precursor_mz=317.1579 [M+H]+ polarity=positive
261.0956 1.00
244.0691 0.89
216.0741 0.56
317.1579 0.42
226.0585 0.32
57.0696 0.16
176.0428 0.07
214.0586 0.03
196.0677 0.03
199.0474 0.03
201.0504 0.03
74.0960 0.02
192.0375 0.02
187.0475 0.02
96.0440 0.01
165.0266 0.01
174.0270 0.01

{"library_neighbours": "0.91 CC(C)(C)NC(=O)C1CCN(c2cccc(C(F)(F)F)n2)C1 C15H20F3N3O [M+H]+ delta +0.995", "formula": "C14H19F3N4O", "diagnostic_ions": "57.0696 = butyl cation", "groups": "amide; pyrrolidine; pyrimidine; trifluoromethyl", "smiles": "CC(C)(C)NC(=O)C1CCN(c2nccc(C(F)(F)F)n2)C1", "instrument": "Orbitrap ID-X", "collision_energy": "NCE 20/30/60 merged"}
